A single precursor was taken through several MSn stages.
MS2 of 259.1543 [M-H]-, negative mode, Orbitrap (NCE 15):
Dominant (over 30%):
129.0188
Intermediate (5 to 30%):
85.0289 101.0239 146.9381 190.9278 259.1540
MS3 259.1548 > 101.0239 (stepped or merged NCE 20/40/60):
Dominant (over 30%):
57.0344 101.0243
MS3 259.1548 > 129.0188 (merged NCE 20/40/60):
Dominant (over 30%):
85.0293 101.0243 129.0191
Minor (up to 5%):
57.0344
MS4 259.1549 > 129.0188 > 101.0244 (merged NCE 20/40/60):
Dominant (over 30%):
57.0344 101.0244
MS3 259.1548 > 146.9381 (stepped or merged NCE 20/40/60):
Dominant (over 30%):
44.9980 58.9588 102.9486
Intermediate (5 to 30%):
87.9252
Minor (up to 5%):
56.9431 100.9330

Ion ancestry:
C13H23O5- -(C9H18O2)-> C4H5O3-
C13H23O5- -(C8H18O)-> C5H5O4- -(CO)-> C4H5O3-
1. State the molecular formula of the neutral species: C13H24O5
2. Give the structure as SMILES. OC(=O)CCC(O)C(=O)OCCCCCCCC
